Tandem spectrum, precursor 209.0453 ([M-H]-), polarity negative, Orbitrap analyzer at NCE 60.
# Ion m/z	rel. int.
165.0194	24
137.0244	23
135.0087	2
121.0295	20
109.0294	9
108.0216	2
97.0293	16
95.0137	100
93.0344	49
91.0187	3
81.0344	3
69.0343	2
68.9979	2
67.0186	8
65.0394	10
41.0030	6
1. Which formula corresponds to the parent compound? C10H10O5
2. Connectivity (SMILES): CC1OC(=O)c2c(O)cc(O)cc2C1O
